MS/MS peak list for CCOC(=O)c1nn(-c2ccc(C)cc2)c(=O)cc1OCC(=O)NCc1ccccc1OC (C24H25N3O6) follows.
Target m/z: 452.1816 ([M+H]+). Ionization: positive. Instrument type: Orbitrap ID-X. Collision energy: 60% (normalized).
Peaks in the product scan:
(65.038 5)
(91.054 82)
(93.070 26)
(107.049 4)
(109.065 33)
(118.065 4)
(119.060 20)
(121.065 100)
(137.060 5)
(201.066 18)
(219.077 9)
(247.071 21)
